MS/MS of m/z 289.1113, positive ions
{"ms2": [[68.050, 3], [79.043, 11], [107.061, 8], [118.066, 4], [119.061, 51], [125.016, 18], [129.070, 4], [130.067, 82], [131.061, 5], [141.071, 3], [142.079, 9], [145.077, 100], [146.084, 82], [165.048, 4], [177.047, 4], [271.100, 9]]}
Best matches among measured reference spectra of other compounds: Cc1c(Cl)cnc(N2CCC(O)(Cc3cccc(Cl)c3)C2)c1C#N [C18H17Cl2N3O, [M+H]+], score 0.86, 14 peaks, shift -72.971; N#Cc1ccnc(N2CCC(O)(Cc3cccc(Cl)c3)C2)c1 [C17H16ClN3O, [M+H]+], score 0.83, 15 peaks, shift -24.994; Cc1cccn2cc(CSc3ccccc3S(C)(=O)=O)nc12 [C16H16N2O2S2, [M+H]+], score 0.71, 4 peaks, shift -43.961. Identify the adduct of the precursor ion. [M+H]+. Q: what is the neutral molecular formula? C16H17ClN2O. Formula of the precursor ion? C16H18ClN2O+. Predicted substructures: alcohol; benzene ring; pyridine; pyrrolidine; aryl chloride. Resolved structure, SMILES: OC1(Cc2cccc(Cl)c2)CCN(c2ccccn2)C1. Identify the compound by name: 3-[(3-chlorophenyl)methyl]-1-(pyridin-2-yl)pyrrolidin-3-ol. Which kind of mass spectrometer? Bruker timsTOF Pro 2. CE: 40 eV.
